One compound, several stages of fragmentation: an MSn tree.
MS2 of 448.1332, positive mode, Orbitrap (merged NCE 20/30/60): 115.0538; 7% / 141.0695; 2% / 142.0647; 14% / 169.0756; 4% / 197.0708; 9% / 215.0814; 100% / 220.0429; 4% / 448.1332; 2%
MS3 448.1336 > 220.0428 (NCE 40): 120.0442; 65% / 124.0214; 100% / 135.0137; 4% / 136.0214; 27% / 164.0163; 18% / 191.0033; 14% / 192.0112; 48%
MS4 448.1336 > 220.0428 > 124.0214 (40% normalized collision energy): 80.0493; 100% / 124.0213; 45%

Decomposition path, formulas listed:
C24H22N3O4S+ -(C13H12N2O2)-> C11H10NO2S+
ADDUCT: [M+H]+
FORMULA: C24H21N3O4S
NAME: METHYL 5-{1H,4H,5H-BENZO[G]INDAZOLE-3-AMIDO}-3-ETHOXY-1-BENZOTHIOPHENE-2-CARBOXYLATE
SMILES: CCOc1c(C(=O)OC)sc2ccc(NC(=O)c3[nH]nc4c3CCc3ccccc3-4)cc12
